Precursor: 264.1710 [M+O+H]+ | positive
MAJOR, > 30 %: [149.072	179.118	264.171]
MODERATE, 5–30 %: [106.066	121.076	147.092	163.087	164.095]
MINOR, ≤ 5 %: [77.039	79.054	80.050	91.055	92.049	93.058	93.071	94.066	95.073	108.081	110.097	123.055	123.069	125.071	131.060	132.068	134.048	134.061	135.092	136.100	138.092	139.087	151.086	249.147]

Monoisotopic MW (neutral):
247.1685
Suggest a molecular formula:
C14H21N3O
Which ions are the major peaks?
179.118 C10H15N2O+; 164.095 C9H12N2O+; 163.087 C9H11N2O+; 147.092 C9H11N2+; 135.092 C8H11N2+; 121.076 C7H9N2+; 106.066 C7H8N+; 77.039 C6H5+
Telltale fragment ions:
77.039 = phenyl
Number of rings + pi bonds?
6
Structure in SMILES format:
NC(CNC(=O)CC1CCCN1)c1ccccc1
Identity:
N-(2-amino-2-phenylethyl)-2-(pyrrolidin-2-yl)acetamide
Instrument:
Bruker timsTOF Pro 2
CE:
stepped 20/40/60 eV
Collision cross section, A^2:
157.3
